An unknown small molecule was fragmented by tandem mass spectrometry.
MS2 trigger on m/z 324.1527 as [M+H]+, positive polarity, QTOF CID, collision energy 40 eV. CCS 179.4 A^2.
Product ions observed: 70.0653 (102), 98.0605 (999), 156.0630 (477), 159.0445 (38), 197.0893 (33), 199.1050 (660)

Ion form [M+H]+; neutral M computed as 324.1527 - 1.0073 = 323.1454.
Of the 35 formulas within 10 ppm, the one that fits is C16H19F2N3O2 (+2.8 ppm, RDBE 8).
Candidate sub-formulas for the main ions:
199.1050 C10H13F2N2+, loss of C6H7NO2
197.0893 C10H11F2N2+, loss of C6H9NO2
156.0630 C8H8F2N+, loss of C8H12N2O2
98.0605 C5H8NO+, loss of C11H12F2N2O
70.0653 C4H8N+, loss of C12H12F2N2O2
The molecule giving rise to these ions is O=C1CCCC(C(=O)N2CCN(c3c(F)cccc3F)CC2)N1 (C16H19F2N3O2).
